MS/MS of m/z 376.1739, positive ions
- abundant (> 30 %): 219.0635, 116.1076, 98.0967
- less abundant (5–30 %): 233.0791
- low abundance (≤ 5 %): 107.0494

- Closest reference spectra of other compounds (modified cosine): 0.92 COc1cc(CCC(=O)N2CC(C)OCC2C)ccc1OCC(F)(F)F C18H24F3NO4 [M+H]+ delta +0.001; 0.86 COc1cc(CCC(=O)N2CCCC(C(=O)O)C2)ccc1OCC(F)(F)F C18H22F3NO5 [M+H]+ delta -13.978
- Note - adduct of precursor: [M+H]+
- Formula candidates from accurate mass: C13H30FN3O4S2 (+1.2 ppm), C18H24F3NO4 (+2.3 ppm), C16H26F5NOS (+2.9 ppm), C14H29ClF2N3O2P (+3.3 ppm), C10H30N7O2PS2 (+7.0 ppm); 73 CHNOPSFCl formulas within 10 ppm
- Composition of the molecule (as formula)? C18H24F3NO4
- Give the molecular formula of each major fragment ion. 219.0635 C10H10F3O2+; 116.1076 C6H14NO+; 98.0967 C6H12N+
- Give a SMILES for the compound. COc1cc(CCC(=O)N2CC(C)OC(C)C2)ccc1OCC(F)(F)F
- Which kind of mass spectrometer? Bruker timsTOF Pro 2
- Energy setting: 40 eV
- Collision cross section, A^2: 187.9
